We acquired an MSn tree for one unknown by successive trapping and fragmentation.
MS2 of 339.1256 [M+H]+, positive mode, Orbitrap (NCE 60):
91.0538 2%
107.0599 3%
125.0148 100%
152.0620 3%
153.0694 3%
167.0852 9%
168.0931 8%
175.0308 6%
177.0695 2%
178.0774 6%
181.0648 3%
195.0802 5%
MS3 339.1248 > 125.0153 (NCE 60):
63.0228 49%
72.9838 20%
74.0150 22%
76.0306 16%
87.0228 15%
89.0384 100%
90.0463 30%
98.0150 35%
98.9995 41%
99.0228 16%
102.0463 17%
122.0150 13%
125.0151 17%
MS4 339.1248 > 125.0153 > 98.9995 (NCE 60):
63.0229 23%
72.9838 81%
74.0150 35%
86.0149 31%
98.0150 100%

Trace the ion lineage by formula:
C20H20ClN2O+ -(C13H14N2O)-> C7H6Cl+ -(C2H2)-> C5H4Cl+
So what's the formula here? C20H19ClN2O. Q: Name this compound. N-{3-[(4-chlorobenzyl)oxy]benzyl}-N-(2-pyridinylmethyl)amine. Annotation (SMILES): Clc1ccc(COc2cccc(CNCc3ccccn3)c2)cc1.
